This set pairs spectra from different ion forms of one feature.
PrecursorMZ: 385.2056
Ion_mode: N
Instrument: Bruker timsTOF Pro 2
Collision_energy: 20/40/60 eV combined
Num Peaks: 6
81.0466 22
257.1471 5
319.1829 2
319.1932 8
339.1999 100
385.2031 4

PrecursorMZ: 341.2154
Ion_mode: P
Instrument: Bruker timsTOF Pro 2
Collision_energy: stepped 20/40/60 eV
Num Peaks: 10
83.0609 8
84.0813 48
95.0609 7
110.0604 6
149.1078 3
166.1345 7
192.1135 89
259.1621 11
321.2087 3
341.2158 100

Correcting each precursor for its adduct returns 340.2074 from 385.2056 as [M+HCOO]-, 340.2081 from 341.2154 as [M+H]+.
FORMULA	C17H26F2N4O
FRAGMENTS	from the [M+HCOO]- precursor, 339.1999 C17H25F2N4O-, 319.1932 C17H24FN4O-, 257.1471 C13H19F2N2O-
SMILES	Cc1cnn(C2CCCN(C(=O)NCC3CCC(F)(F)CC3)C2)c1
